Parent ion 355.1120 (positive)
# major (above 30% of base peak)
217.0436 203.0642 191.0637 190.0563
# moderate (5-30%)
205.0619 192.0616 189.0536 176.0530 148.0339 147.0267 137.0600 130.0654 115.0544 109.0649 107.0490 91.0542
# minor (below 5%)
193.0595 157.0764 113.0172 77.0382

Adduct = [M+H]+
Candidate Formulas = C19H18N2O3S (+2.6 ppm), C18H20ClFO4 (+3.7 ppm), C17H15FN6S (-4.4 ppm), C13H18ClF3N4O2 (-6.5 ppm); 108 CHNOPSFCl formulas within 10 ppm
Formula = C19H18N2O3S
Fragments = 203.0642 C11H11N2S+, 191.0637 C10H11N2S+, 190.0563 C10H10N2S+
Name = N-(5-benzyl-1,3-thiazol-2-yl)-2-(4-methoxyphenoxy)acetamide
Smiles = COc1ccc(OCC(=O)Nc2ncc(Cc3ccccc3)s2)cc1
Instrument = Bruker timsTOF Pro 2
Collision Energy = 40 eV
Ccs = 191.3
